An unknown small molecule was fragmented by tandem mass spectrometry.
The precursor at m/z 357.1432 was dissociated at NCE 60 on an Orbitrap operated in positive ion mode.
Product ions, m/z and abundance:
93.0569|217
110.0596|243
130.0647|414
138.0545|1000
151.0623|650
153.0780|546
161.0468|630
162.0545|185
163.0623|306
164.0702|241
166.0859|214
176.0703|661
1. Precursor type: [M+H]+
2. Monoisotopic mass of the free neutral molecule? 356.1372
3. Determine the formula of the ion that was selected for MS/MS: C19H21N2O5+
4. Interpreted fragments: 176.0703 C10H10NO2+; 151.0623 C8H9NO2+; 138.0545 C7H8NO2+
5. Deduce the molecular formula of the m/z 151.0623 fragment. C8H9NO2+
6. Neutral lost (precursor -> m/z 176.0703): C9H11NO3
7. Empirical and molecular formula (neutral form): C19H20N2O5
8. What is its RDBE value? 11
9. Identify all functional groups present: amide, lactam, methoxy, benzene ring
10. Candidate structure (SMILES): COc1ccc(NC(=O)COc2cccc3c2CCNC3=O)c(OC)c1
